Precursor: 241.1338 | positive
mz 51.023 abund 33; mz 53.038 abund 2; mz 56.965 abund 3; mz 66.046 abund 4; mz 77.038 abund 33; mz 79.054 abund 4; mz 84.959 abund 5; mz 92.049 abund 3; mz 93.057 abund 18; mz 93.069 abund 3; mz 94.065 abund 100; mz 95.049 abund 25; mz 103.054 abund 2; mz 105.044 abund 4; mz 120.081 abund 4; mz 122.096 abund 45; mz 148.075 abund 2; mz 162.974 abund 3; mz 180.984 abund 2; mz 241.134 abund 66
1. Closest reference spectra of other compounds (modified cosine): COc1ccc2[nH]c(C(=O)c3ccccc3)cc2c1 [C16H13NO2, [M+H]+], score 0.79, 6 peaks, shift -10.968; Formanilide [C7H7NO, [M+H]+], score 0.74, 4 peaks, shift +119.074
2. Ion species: [M+H]+
3. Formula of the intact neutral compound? C15H16N2O
4. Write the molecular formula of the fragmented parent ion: C15H17N2O+
5. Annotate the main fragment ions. 122.096 C8H12N+, 120.081 C8H10N+, 105.044 C6H5N2+, 94.065 C6H8N+, 93.057 C6H7N+, 92.049 C6H6N+, 79.054 C6H7+, 77.038 C6H5+
6. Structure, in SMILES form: CCc1ccc(NC(=O)Nc2ccccc2)cc1
7. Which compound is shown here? INH14
8. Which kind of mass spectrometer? Orbitrap ID-X, MSn scans merged into one pseudo-MS2
9. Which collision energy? NCE 20/30/40/60 merged
